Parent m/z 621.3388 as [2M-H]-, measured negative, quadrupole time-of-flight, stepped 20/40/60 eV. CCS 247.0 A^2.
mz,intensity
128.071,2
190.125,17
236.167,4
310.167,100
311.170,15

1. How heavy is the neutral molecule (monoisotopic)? 311.1733
2. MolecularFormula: C16H25NO5
3. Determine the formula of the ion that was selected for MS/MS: C32H49N2O10-
4. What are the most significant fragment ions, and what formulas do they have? 310.167 C16H24NO5-; 236.167 C14H22NO2-; 190.125 C12H16NO-
5. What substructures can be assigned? carboxylic acid, amide, piperidine
6. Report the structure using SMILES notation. CCOC1CC1C(=O)N1CCC(C2OCCC2C(=O)O)CC1
